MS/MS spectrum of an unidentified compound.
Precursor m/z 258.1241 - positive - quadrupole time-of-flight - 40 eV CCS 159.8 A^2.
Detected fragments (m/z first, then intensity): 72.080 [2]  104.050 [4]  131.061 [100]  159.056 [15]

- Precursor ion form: [M+H-NH3]+
- Top-ranked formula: C14H18N4O2
- SMILES: CC(C)(CNC(=O)Cc1c[nH]c2ncccc12)C(N)=O
